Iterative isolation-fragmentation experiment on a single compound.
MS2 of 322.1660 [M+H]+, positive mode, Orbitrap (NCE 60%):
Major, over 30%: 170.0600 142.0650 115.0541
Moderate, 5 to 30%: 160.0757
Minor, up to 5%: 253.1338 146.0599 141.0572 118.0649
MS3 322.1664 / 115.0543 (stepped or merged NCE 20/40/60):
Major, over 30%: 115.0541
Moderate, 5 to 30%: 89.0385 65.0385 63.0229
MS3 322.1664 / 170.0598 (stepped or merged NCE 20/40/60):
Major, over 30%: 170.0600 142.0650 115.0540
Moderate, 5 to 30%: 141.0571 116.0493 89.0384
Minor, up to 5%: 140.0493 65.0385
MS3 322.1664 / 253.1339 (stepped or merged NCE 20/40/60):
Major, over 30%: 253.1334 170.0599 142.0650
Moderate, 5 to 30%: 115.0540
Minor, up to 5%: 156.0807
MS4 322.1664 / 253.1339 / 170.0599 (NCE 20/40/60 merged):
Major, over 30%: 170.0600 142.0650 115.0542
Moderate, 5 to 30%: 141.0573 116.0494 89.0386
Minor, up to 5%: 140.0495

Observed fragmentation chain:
C18H20N5O+, minus C7H12N4 gives C11H8NO+
C18H20N5O+, minus C2H3N3 gives C16H17N2O+, minus C5H9N gives C11H8NO+
Question: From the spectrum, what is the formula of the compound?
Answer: C18H19N5O
Question: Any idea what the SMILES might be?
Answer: O=C(c1ccc(-n2cccc2)cc1)N1CCCC1Cn1nccn1
